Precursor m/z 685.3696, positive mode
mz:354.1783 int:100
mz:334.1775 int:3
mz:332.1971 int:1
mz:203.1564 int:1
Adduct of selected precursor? [2M+Na]+
Monoisotopic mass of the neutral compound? 331.1896
What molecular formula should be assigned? C18H25N3O3
Major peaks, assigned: 354.1783 C18H25N3NaO3+
Resolved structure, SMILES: CC1(O)CCCN(CC(=O)N2c3ccccc3NC(=O)C2(C)C)C1
Which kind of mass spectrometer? Bruker timsTOF Pro 2
CE: 40 eV
CCS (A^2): 249.5
